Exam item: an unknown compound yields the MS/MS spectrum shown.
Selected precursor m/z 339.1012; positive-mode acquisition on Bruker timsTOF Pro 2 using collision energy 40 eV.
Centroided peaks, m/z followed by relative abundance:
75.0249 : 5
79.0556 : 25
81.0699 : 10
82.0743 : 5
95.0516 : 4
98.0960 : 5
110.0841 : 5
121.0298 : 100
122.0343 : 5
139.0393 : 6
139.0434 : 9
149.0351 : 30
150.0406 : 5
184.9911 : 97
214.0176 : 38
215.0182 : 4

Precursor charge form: [M+H]+
Determine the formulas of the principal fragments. 214.0176 C8H8NO4S+, 184.9911 C7H5O4S+, 121.0298 C7H5O2+, 81.0699 C6H9+, 79.0556 C6H7+
Peak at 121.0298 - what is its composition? C7H5O2+
Neutral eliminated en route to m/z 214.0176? C7H11NO
Based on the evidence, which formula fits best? C15H18N2O5S
Which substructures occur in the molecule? carboxylic acid; amide; sulfonamide; benzene ring; piperidine
Structural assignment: O=C(O)c1ccc(S(=O)(=O)NCC(=O)N2CCC3CC3C2)cc1
